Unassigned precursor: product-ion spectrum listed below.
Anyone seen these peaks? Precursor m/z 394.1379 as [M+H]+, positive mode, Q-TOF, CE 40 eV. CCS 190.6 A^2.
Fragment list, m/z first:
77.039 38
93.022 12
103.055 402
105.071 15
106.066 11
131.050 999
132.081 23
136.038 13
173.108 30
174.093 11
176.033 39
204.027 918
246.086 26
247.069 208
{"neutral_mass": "393.1300", "precursor_ion": "C19H19F3N3O3+", "fragments": "247.069 C10H10F3N2O2+; 204.027 C8H5F3NO2+", "formula": "C19H18F3N3O3", "rdbe": "11", "groups": "amide; lactam; benzene ring; pyridine; trifluoromethyl", "smiles": "O=C1CC(c2ccccc2)N(C(=O)c2ccc(OCC(F)(F)F)nc2)CCN1", "name": "7-phenyl-1-[6-(2,2,2-trifluoroethoxy)pyridine-3-carbonyl]-1,4-diazepan-5-one"}
